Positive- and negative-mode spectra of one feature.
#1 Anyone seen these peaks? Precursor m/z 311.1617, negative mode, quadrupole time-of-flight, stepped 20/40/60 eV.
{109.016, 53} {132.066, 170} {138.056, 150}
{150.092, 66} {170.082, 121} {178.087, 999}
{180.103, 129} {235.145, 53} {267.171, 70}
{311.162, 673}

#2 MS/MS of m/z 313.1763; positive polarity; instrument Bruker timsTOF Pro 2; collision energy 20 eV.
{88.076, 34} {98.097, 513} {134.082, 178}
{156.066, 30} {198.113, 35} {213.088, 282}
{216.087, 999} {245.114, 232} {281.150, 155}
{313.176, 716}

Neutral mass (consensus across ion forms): 312.1690 from 311.1617 as [M-H]-; 312.1690 from 313.1763 as [M+H]+
Formula: C15H24N2O5
Fragments: from the [M-H]- precursor, 180.103 C10H14NO2-; 178.087 C10H12NO2-; 170.082 C8H12NO3-; 138.056 C7H8NO2-; 132.066 C5H10NO3-
Smiles: COCCN(CC(=O)O)C(=O)C1CC(=O)N(C2CCCC2)C1
